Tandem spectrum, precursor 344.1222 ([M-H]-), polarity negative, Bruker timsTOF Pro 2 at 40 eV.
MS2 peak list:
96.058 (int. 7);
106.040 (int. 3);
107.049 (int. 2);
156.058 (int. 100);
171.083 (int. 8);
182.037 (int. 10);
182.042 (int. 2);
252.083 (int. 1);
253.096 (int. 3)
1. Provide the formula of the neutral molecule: C18H17F2N3O2
2. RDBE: 11
3. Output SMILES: COc1ccc2cccc(CC(=O)NCc3nccn3C(F)F)c2c1
